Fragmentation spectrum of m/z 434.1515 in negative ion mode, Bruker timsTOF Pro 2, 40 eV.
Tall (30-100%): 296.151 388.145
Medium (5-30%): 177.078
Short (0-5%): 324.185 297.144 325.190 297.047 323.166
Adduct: [M+HCOO]-
Formula: C18H23N5O3S
Smiles: Cc1cc(N2CCCS2(=O)=O)ccc1C(=O)NCc1nnc2n1CCCC2
